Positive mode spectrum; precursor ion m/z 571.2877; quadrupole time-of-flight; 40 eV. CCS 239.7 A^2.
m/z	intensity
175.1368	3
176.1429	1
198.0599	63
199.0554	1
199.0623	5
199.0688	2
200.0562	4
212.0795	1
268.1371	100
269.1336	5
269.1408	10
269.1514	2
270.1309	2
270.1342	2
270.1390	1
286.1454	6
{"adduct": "[2M+H]+", "formula": "C14H23NO3S", "precursor_ion": "C28H47N2O6S2+", "fragments": "268.1371 C14H22NO2S+, 198.0599 C9H12NO2S+, 175.1368 C12H17N+", "smiles": "CC(O)(CNc1ccc(S(=O)(=O)CC)cc1)C(C)C"}
